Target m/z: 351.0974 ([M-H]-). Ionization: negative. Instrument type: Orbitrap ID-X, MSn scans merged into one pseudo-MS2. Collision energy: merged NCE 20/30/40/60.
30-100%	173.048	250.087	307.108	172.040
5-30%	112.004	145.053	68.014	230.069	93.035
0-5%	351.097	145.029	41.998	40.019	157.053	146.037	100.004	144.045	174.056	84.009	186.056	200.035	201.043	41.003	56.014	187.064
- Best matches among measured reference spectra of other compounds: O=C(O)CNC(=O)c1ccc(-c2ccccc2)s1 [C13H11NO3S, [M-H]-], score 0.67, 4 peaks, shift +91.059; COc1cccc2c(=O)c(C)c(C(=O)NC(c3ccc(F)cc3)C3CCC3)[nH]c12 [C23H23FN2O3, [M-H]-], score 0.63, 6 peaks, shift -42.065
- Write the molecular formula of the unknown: C19H16N2O5
- Class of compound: Amino acids, peptides, and analogues
- Inferred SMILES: Cc1nc(C(=O)NCC(=O)O)c(O)c2ccc(Oc3ccccc3)cc12
- Common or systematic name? Roxadustat
